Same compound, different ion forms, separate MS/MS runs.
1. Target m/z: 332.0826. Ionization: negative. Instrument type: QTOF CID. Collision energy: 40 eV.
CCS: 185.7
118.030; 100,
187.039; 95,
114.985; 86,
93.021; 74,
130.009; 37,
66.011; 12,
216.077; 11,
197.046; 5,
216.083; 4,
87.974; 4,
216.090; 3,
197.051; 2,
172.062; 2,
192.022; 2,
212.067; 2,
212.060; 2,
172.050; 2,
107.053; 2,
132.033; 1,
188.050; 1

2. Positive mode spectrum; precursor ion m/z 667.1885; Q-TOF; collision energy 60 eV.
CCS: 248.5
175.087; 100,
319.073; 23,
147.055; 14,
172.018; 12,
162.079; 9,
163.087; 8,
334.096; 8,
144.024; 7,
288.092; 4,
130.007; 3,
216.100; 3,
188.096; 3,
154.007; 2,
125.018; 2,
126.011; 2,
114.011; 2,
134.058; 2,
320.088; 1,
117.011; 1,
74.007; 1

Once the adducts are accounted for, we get 333.0899 from 332.0826 as [M-H]-, 333.0906 from 667.1885 as [2M+H]+.
Question: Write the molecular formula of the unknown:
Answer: C14H15N5O3S
Question: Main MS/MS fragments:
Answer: from the [M-H]- precursor, 216.090 C10H10N5O-, 130.009 C3H4N3OS-, 66.011 C2N3-
Question: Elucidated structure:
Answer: CCOc1ccc(-c2noc(Cn3cnnc3S(C)=O)n2)cc1
